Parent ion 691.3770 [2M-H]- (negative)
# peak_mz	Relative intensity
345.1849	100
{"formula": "C16H30N2O4S", "fragments": "345.1849 C16H29N2O4S-", "rdbe": "3", "instrument": "Bruker timsTOF Pro 2", "collision_energy": "20 eV", "ccs": "258.4"}
